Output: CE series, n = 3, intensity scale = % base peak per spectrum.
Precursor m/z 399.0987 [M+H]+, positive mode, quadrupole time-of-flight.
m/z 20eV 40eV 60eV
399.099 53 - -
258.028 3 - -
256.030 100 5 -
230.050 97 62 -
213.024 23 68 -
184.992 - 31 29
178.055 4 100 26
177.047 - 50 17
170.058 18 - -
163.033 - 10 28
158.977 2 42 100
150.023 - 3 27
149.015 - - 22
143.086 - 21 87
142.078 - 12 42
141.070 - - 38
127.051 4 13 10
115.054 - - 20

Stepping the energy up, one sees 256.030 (C12H12Cl2NO+) lose its lead to 158.977 (C7H5Cl2+).
1. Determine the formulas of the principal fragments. 256.030 C12H12Cl2NO+, 230.050 C11H14Cl2N+, 213.024 C11H11Cl2+, 184.992 C9H7Cl2+, 178.055 C11H11Cl+, 177.047 C11H10Cl+, 163.033 C10H8Cl+, 158.977 C7H5Cl2+
2. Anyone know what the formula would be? C17H20Cl2N4O3
3. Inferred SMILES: O=C(NCCN1C(=O)CNC1=O)N1CCC(c2c(Cl)cccc2Cl)CC1
